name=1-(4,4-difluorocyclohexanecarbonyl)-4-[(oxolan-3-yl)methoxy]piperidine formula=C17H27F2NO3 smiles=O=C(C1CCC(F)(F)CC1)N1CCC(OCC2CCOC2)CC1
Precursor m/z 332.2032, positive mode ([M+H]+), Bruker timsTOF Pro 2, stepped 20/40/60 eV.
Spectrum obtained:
m/z           Intensität    Zuordnung
77.038        0.07          C6H5+
79.054        0.16          C6H7+
84.081        0.61          C5H10N+
99.061        0.43          C6H8F+
119.067       0.05          C6H9F2+
138.092       0.02          C8H12NO+
168.082       0.15          C9H11FNO+
186.150       0.10          C10H20NO2+
210.129       0.22          C12H17FNO+
230.136       0.08          C12H18F2NO+
312.198       1.00          C17H27FNO3+
332.204       0.73          C17H28F2NO3+
CCS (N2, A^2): 174.5
